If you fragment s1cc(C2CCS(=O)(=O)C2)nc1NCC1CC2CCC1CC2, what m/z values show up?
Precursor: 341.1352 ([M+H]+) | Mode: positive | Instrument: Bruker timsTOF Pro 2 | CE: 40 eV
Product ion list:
strong (>30%): 81.0707 [C6H9+] 154.0564 [C7H10N2S+] 219.0264 341.1361 [C16H25N2O2S2+]
medium (5-30%): 95.0736 123.1175 [C9H15+] 127.0332 [C5H7N2S+] 153.0486 [C7H9N2S+] 249.1427 [C14H21N2S+] 261.1428 [C15H21N2S+] 275.1589 [C16H23N2S+] 276.1646 [C16H24N2S+]
weak (<5%): 67.0553 [C5H7+] 79.0551 [C6H7+] 94.0657 112.0353 167.0648 [C8H11N2S+] 183.0053 [C7H7N2S2+] 243.1864
CCS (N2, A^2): 185.6
